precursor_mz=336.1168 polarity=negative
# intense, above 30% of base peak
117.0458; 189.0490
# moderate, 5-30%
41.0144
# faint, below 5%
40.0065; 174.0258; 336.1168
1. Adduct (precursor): [M-H]-
2. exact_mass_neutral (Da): 337.1249
3. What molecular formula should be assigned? C19H19N3OS
4. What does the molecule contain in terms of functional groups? amide, aniline nitrogen, benzene ring, thiazole
5. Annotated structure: Cc1cccc(NC(=O)Cc2csc(Nc3ccccc3)n2)c1C
6. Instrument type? Orbitrap ID-X, MSn scans merged into one pseudo-MS2
7. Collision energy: NCE 15/20/40/60 merged
